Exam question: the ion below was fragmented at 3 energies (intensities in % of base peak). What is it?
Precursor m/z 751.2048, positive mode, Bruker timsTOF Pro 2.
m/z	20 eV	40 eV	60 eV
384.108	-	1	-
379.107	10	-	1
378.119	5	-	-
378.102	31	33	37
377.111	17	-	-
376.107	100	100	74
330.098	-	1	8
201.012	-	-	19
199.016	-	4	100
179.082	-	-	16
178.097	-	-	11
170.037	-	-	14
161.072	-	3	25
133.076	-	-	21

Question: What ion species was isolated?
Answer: [2M+H]+
Question: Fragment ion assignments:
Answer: 199.016 C9H8ClO3+; 178.097 C9H12N3O+; 170.037 C8H9ClNO+; 161.072 C9H9N2O+; 133.076 C8H9N2+
Question: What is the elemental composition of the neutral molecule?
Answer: C18H18ClN3O4
Question: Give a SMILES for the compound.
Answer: COc1ccc(C(NC(=O)C2CCc3ncncc3C2)C(=O)O)cc1Cl
